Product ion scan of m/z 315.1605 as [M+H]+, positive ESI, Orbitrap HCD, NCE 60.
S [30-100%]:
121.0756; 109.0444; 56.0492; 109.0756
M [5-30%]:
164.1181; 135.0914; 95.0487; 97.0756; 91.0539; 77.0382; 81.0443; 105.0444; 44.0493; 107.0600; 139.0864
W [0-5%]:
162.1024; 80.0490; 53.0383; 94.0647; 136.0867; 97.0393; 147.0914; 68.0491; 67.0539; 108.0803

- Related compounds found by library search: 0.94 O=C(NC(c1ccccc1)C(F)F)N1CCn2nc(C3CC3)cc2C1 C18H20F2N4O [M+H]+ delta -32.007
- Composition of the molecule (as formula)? C17H19FN4O
- Ion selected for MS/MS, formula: C17H20FN4O+
- Assign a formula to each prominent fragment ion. 164.1181 C9H14N3+, 135.0914 C8H11N2+, 121.0756 C7H9N2+, 109.0756 C6H9N2+, 109.0444 C7H6F+, 97.0756 C5H9N2+, 91.0539 C7H7+, 56.0492 C3H6N+
- Compound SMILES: O=C(NCc1ccc(F)cc1)N1CCn2nc(C3CC3)cc2C1
